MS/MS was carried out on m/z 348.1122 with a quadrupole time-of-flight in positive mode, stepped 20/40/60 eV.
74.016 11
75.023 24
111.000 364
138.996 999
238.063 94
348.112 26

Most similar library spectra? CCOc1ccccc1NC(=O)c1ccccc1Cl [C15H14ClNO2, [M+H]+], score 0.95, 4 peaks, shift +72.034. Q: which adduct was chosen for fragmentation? [M+H]+. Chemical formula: C17H18ClN3O3. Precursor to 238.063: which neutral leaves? C5H6N2O. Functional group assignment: amide, benzene ring, morpholine, aryl chloride. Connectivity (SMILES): CC1OCCN(C(=O)c2ccc(Cl)cc2)C1c1nc(C2CC2)no1.
